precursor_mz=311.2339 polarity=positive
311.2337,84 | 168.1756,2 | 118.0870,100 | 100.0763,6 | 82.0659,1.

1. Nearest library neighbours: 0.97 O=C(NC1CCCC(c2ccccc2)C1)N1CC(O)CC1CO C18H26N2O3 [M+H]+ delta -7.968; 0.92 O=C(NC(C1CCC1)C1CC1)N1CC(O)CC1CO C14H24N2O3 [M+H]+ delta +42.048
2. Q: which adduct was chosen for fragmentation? [M+H]+
3. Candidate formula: C17H30N2O3
4. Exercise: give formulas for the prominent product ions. 118.0870 C5H12NO2+, 100.0763 C5H10NO+
5. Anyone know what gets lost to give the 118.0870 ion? C12H19NO
6. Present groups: alcohol; urea; pyrrolidine
7. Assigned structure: O=C(NC1CCC2(CCCCC2)CC1)N1CC(O)CC1CO
8. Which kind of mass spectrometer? Bruker timsTOF Pro 2
9. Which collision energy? 20 eV
10. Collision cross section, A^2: 184.3
